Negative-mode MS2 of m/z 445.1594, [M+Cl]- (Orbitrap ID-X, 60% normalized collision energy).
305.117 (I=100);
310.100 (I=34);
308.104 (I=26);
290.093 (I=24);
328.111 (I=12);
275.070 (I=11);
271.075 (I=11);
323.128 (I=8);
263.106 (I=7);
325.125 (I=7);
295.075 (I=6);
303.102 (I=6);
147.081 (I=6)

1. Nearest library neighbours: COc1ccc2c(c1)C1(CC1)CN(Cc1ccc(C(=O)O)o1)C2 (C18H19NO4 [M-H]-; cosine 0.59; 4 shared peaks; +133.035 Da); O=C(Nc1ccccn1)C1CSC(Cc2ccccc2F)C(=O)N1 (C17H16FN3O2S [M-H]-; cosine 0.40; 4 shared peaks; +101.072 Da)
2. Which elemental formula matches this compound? C22H28F2O5
3. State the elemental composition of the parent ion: C22H28ClF2O5-
4. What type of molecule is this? Hydroxysteroids
5. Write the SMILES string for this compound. CC1CC2C3CC(F)C4=CC(=O)C=CC4(C)C3(F)C(O)CC2(C)C1(O)C(=O)CO
